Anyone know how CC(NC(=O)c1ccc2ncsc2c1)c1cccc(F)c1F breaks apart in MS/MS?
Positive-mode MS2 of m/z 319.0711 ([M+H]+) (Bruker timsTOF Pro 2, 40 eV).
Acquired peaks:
141.052:100[C8H7F2+] 136.022:83[C7H6NS+] 179.028:59[C8H7N2OS+] 162.001:24[C8H4NOS+] 101.039:23[C8H5+] 121.045:20[C8H6F+] 135.014:11[C7H5NS+] 134.006:10[C7H4NS+] 319.071:9[C16H13F2N2OS+] 91.054:6[C7H7+] 115.036:5[C6H5F2+] 109.011:5 138.017:4 205.043:4[C10H9N2OS+] 181.024:3 129.045:3
CCS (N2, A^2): 172.0
